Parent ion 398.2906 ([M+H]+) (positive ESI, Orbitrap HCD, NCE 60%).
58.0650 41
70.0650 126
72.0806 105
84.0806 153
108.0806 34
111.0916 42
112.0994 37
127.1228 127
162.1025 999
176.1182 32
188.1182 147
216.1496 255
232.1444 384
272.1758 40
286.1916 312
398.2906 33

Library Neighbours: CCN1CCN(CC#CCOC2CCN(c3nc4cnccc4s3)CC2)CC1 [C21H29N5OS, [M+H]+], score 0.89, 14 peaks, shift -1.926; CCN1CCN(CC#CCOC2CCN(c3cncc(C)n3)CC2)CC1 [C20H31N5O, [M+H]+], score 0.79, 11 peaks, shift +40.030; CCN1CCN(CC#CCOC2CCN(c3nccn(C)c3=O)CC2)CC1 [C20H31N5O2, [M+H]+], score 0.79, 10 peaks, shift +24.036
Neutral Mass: 397.2842
Formula: C23H35N5O
Fragments: 286.1916 C17H24N3O+; 232.1444 C13H18N3O+; 162.1025 C9H12N3+
Diagnostic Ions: 84.0806 = tetrahydropyridinium (piperidine type)
Groups: tertiary amine, piperidine, piperazine, pyrimidine, alkyne
Smiles: CCN1CCN(CC#CCOC2CCN(c3ncnc4c3CCCC4)CC2)CC1
Name: 4-(4-{[4-(4-ethylpiperazin-1-yl)but-2-yn-1-yl]oxy}piperidin-1-yl)-5,6,7,8-tetrahydroquinazoline
